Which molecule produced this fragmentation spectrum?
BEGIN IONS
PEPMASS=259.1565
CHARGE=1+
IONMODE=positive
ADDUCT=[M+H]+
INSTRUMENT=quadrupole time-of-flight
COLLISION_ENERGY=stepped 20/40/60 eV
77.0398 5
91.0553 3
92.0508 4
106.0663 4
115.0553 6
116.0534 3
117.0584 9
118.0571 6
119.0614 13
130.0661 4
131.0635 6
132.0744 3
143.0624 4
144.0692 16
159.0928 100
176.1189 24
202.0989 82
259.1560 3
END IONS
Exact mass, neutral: 258.1481
What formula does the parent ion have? C14H19N4O+
Can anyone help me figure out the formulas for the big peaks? 202.0989 C11H12N3O+, 176.1189 C10H14N3+, 159.0928 C10H11N2+
Identify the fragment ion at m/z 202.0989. C11H12N3O+
How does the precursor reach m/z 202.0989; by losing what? C3H7N
Fingerprint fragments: 77.0398 = phenyl
What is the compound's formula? C14H18N4O
In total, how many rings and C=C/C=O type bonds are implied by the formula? 8
Anyone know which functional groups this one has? urea, benzene ring, pyrazole
Structural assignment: Cn1nc(CCNC(=O)NC2CC2)c2ccccc21
